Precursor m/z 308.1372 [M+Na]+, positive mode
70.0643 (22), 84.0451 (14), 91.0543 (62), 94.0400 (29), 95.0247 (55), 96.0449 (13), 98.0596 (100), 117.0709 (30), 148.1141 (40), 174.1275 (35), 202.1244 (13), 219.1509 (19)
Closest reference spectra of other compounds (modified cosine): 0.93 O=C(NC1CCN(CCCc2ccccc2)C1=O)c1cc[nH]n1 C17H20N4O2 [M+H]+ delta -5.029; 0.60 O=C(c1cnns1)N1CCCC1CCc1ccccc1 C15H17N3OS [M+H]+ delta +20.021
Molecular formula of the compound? C16H19N3O2
Ion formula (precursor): C16H19N3NaO2+
Proposed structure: O=C(c1cc[nH]n1)N(CCc1ccccc1)C1CCOC1
MS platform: Bruker timsTOF Pro 2
Which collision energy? 40 eV
Collision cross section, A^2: 171.5
